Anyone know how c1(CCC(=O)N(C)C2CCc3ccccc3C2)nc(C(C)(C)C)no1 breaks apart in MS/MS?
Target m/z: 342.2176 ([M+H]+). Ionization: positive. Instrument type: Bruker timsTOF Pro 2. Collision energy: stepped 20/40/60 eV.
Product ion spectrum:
short, 0-5%: 162.129 | medium, 5-30%: 114.056,116.063,129.071,181.098,212.140,244.134 | tall, 30-100%: 91.055,131.087,342.218
